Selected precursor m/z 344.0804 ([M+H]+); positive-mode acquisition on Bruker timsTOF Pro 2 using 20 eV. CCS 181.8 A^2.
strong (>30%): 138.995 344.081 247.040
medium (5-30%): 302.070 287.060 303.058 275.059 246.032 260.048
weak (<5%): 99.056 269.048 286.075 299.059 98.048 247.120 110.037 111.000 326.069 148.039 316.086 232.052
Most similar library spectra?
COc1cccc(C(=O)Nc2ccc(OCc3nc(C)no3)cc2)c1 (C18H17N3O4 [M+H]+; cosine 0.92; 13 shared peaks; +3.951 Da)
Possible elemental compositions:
C17H14ClN3O3 (+2.2 ppm), C10H8F3N9O2 (-6.4 ppm), C14H13F3N3O2P (+9.8 ppm); 93 CHNOPSFCl formulas within 10 ppm
Identify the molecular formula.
C17H14ClN3O3
Give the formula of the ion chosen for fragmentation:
C17H15ClN3O3+
What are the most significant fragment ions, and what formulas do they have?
302.070 C15H13ClN3O2+; 260.048 C14H11ClNO2+; 246.032 C13H9ClNO2+; 138.995 C7H4ClO+; 99.056 C4H7N2O+
Compound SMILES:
Cc1noc(COc2ccc(NC(=O)c3ccccc3Cl)cc2)n1
